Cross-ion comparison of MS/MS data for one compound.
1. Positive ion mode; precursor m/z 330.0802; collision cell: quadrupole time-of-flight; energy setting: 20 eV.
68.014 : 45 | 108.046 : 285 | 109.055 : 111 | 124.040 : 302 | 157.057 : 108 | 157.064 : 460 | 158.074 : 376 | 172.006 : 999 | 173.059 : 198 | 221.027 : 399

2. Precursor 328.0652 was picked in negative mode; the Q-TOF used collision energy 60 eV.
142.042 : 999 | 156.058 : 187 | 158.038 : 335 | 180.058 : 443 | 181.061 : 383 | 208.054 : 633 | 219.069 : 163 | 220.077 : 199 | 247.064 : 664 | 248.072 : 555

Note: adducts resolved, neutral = 329.0729 from 330.0802 as [M+H]+; 329.0725 from 328.0652 as [M-H]-.
- Top-ranked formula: C17H15NO4S
- Fragment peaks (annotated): from the [M+H]+ precursor, 221.027 C11H9O3S+; 172.006 C6H6NO3S+; 157.064 C11H9O+; 108.046 C6H6NO+
- Suggested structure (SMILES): COc1ccc2cc(S(=O)(=O)Nc3cccc(O)c3)ccc2c1
- Compound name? N-(3-hydroxyphenyl)-6-methoxy-2-naphthalenesulfonamide
